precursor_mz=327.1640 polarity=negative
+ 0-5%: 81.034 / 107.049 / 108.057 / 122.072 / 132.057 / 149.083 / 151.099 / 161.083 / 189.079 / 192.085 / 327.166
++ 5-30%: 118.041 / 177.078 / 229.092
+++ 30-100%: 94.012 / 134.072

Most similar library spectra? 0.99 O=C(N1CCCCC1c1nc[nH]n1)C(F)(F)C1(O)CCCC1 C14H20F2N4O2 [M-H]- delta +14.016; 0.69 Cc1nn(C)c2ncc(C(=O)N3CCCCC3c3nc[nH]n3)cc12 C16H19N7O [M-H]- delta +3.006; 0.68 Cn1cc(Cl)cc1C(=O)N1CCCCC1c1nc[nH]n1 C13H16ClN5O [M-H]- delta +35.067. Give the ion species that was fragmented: [M-H]-. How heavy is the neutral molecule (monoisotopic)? 328.1711. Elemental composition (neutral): C15H22F2N4O2. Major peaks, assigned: 229.092 C9H11F2N4O-; 177.078 C8H9N4O-; 134.072 C7H8N3-; 118.041 C6H4N3-; 94.012 C2H2F2NO-. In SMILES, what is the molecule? C1CCN(C(=O)C(F)(F)C2(O)CCCCC2)C(c2nc[nH]n2)C1. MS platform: Bruker timsTOF Pro 2. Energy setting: 40 eV. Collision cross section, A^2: 170.2.
